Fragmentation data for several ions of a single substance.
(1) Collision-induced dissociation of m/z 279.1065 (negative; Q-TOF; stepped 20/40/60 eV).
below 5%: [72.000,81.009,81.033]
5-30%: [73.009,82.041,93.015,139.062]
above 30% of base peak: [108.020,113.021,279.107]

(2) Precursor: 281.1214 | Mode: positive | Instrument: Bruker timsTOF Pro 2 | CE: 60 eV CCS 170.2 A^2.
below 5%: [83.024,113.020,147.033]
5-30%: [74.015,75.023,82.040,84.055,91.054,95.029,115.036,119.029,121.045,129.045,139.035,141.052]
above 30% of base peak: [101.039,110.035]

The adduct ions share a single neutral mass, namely 280.1138 from 279.1065 as [M-H]-; 280.1141 from 281.1214 as [M+H]+.
Question: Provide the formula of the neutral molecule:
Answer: C13H14F2N4O
Question: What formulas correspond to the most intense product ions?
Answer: from the [M+H]+ precursor, 141.052 C8H7F2+; 110.035 C4H4N3O+; 101.039 C8H5+; 82.040 C3H4N3+; 75.023 C6H3+
Question: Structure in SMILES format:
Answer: CC(c1ccc(F)c(F)c1)N(C)C(=O)Nc1cn[nH]c1
Question: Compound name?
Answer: 1-[1-(3,4-difluorophenyl)ethyl]-1-methyl-3-(1H-pyrazol-4-yl)urea
